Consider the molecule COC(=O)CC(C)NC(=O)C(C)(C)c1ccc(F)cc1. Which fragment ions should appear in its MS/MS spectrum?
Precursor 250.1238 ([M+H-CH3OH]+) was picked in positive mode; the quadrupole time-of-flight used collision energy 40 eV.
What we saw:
          m/e    norm. int.    assignment
     109.0452           100        C7H6F+
     137.0764            94       C9H10F+
      97.0448             5        C6H6F+
      69.0334             3        C4H5O+
      86.0606             3       C4H8NO+
